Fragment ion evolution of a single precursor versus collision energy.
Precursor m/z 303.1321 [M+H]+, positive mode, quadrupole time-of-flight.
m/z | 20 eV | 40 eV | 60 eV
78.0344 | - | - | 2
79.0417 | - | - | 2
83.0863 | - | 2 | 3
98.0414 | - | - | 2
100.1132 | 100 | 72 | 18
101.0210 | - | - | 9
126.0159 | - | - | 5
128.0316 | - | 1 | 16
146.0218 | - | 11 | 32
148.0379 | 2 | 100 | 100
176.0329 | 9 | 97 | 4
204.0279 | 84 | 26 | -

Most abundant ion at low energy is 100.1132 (C6H14N+); at high energy it is 148.0379 (C6H5F3N+).
{"formula": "C14H17F3N2O2", "smiles": "C1CC(C)CN(C(=O)Cn2cc(C(F)(F)F)ccc2=O)C1"}
